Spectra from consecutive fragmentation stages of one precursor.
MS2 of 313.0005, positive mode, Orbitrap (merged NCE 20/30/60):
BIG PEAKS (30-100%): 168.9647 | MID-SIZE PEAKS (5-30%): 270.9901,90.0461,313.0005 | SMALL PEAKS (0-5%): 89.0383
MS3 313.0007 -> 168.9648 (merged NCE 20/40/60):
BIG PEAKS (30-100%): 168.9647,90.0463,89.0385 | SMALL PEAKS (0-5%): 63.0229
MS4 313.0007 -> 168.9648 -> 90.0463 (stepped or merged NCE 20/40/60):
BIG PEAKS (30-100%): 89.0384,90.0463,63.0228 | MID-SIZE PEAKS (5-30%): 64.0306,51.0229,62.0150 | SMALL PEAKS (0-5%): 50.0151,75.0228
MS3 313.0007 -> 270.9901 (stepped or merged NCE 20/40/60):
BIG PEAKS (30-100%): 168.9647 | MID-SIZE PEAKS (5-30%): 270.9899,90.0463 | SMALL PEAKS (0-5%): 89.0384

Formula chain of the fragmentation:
C12H14BrN2OS+ -(C5H8N2OS)-> C7H6Br+ -(Br)-> C7H6+
C12H14BrN2OS+ -(C2H2O)-> C10H12BrN2S+
Anyone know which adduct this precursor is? [M+H]+. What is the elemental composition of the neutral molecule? C12H13BrN2OS. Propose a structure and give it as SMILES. CC(=O)N1CCN=C1SCc1ccc(Br)cc1.
